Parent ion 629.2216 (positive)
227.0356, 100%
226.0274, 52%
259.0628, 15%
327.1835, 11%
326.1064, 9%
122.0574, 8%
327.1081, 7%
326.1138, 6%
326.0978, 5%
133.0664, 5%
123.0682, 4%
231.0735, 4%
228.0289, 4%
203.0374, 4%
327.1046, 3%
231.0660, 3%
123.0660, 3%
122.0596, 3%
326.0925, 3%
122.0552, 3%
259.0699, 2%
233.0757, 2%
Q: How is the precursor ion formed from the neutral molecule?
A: [2M+Na]+
Q: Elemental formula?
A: C14H17N5OS
Q: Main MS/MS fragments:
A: 122.0574 C5H9NNaO+
Q: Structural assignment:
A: CC(Sc1nnc2n(C)c3ccccc3n12)C(=O)N(C)C
Q: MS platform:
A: Bruker timsTOF Pro 2
Q: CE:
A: 60 eV
Q: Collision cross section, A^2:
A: 242.2
